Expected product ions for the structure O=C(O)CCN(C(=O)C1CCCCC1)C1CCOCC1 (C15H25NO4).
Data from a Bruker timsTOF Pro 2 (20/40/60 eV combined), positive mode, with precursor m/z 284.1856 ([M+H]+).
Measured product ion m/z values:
{83.0860, 40} | {102.0554, 4} | {111.0809, 8} | {114.0919, 12} | {156.1023, 4} | {174.1129, 100} | {266.1764, 8} | {284.1865, 9}
